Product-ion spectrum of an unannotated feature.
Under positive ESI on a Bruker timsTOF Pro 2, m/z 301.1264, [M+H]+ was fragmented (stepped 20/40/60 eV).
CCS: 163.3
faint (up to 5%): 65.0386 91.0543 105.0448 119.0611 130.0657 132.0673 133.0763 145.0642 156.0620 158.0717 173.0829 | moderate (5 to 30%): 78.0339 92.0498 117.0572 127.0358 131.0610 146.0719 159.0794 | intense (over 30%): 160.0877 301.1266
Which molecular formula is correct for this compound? C16H14F2N4
What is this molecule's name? [(2,5-difluorophenyl)methyl]({[6-(1H-pyrazol-1-yl)pyridin-3-yl]methyl})amine
Structure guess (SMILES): Fc1ccc(F)c(CNCc2ccc(-n3cccn3)nc2)c1
